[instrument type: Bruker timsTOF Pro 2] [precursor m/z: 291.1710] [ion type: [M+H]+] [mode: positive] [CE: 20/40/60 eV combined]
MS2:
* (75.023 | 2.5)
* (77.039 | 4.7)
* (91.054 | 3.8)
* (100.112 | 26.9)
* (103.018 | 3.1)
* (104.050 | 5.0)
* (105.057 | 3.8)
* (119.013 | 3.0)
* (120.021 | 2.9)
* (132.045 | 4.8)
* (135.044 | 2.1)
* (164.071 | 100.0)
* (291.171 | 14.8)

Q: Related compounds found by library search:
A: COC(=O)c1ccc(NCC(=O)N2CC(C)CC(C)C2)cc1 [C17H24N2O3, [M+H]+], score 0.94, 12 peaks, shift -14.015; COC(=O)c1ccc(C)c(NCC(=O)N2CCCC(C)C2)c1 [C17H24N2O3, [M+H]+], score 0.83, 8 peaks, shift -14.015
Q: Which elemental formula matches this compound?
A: C16H22N2O3
Q: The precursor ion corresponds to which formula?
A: C16H23N2O3+
Q: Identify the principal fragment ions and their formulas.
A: 164.071 C9H10NO2+, 104.050 C7H6N+, 100.112 C6H14N+
Q: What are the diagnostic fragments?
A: 77.039 = phenyl
Q: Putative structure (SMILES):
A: O=C(CNc1ccc(C(=O)OC)cc1)N1CCCCCC1
